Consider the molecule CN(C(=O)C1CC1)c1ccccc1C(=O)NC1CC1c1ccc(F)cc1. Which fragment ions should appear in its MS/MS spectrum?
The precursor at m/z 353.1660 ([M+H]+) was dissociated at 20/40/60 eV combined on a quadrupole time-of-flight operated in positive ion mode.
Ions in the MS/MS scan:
69.034 5 = C4H5O+, 91.055 3, 106.065 4 = C7H8N+, 116.050 4 = C8H6N+, 131.072 2 = C9H9N+, 134.061 21 = C8H8NO+, 146.097 11 = C10H12N+, 160.076 4 = C10H10NO+, 174.091 10 = C11H12NO+, 202.087 100 = C12H12NO2+
